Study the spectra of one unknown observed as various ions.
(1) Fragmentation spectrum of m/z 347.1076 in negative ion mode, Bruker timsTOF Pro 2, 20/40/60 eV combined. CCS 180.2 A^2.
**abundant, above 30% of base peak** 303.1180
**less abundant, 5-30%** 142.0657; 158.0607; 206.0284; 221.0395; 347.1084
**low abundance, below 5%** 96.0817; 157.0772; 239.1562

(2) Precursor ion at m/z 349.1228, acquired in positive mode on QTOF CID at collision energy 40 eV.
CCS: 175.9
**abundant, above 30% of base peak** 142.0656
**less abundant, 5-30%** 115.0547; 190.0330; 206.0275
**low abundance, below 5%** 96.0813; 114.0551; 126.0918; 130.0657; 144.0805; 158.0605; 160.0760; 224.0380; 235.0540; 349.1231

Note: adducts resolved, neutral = 348.1149 from 347.1076 as [M-H]-; 348.1155 from 349.1228 as [M+H]+.
FORMULA	C17H20N2O4S
FRAGMENTS	from the [M+H]+ precursor, 206.0275 C10H8NO2S+; 190.0330 C10H8NOS+; 144.0805 C10H10N+; 142.0656 C10H8N+
SMILES	CCC1C(C(=O)O)CCN1S(=O)(=O)c1cccc2ccc(C)nc12
NAME	2-ethyl-1-[(2-methylquinolin-8-yl)sulfonyl]pyrrolidine-3-carboxylic acid
